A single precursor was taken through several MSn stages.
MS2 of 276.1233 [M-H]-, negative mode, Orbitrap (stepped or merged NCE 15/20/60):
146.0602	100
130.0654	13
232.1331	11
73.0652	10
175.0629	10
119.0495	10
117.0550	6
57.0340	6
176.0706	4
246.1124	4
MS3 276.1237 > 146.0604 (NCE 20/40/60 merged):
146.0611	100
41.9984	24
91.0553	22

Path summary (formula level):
C15H18NO4- -(C6H10O3)-> C9H8NO-
{"formula": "C15H19NO4", "smiles": "C(=O)(OC(C)(C)C)N1CCc2ccccc2C1C(=O)O"}
